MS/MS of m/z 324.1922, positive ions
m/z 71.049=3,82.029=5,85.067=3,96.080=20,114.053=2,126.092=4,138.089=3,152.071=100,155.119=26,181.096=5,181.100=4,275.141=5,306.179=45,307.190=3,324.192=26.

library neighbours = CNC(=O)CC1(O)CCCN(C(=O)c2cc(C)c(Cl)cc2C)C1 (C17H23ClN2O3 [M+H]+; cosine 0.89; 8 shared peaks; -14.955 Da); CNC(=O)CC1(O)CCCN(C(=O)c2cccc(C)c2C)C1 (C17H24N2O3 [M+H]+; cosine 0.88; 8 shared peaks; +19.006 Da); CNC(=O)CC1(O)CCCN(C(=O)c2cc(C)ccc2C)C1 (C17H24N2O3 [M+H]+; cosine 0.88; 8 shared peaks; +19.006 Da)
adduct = [M+H]+
candidate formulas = C16H25N3O4 (+1.3 ppm), C17H21N7 (-2.8 ppm), C17H26FN3S (+5.5 ppm), C14H22FN7O (-6.4 ppm), C11H23F2N7O2 (-9.9 ppm); 24 CHNOPSFCl formulas within 10 ppm
formula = C16H25N3O4
fragments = 307.190 C16H25N3O3+; 275.141 C15H19N2O3+; 181.096 C9H13N2O2+; 155.119 C8H15N2O+; 152.071 C8H10NO2+; 126.092 C7H12NO+; 96.080 C6H10N+; 82.029 C4H4NO+
smiles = CNC(=O)CC1(O)CCCN(C(=O)c2c(C)noc2C(C)C)C1
instrument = Bruker timsTOF Pro 2
collision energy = 20/40/60 eV combined
ccs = 175.3
